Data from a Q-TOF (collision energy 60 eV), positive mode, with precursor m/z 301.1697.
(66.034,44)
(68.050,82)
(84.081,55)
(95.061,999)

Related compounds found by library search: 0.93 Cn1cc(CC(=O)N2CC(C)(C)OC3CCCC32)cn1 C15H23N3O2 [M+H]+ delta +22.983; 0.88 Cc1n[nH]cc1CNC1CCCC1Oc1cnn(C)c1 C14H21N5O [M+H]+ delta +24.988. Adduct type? [M+H]+. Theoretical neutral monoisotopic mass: 300.1620. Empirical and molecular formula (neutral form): C13H24N4O2S. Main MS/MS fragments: 95.061 C5H7N2+, 84.081 C5H10N+, 68.050 C4H6N+, 66.034 C4H4N+. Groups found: tertiary amine, sulfonamide, piperidine, pyrazole. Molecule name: N-{1-[(3-methyl-1H-pyrazol-4-yl)methyl]piperidin-4-yl}propane-1-sulfonamide. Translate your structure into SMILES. CCCS(=O)(=O)NC1CCN(Cc2c[nH]nc2C)CC1.
